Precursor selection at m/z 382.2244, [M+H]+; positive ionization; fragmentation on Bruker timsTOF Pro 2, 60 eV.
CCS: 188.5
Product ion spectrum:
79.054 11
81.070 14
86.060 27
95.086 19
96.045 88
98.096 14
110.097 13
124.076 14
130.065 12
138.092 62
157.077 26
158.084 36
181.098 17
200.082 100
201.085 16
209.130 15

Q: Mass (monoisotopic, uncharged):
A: 381.2165
Q: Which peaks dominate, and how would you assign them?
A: 200.082 C11H10N3O+; 158.084 C10H10N2+; 138.092 C8H12NO+; 96.045 C5H6NO+; 86.060 C4H8NO+
Q: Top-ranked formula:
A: C21H27N5O2
Q: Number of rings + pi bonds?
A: 11
Q: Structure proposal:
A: O=C(NCc1cccc(-n2ccnc2)c1)N1CCCC(N2CCCC2=O)CC1
